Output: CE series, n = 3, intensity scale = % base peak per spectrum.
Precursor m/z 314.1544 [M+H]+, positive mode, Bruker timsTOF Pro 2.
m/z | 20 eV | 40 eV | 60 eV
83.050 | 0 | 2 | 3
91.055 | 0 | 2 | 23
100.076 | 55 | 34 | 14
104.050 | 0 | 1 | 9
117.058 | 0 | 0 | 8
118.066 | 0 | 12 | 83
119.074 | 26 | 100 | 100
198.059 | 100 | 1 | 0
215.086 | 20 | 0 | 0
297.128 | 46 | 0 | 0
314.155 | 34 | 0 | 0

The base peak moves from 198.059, C9H12NO2S+, at the lowest energy to 119.074, C8H9N+, at the highest.
For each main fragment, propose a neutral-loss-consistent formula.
297.128 C14H21N2O3S+, 215.086 C9H15N2O2S+, 198.059 C9H12NO2S+, 119.074 C8H9N+, 118.066 C8H8N+, 100.076 C5H10NO+, 91.055 C7H7+
Based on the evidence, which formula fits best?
C14H23N3O3S
Structure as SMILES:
CC(N)CCC(=O)NC(C)c1ccccc1NS(C)(=O)=O
